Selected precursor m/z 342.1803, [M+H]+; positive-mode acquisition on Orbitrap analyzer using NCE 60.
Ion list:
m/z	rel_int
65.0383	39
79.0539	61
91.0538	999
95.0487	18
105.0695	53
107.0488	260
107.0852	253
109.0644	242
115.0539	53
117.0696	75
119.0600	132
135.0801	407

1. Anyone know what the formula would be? C19H23N3O3
2. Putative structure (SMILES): CCOc1ccccc1CN1CCN(c2ccnc(OC)c2)C(=O)C1
3. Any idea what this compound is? 4-[(2-Ethoxyphenyl)methyl]-1-(2-methoxypyridin-4-yl)piperazin-2-one
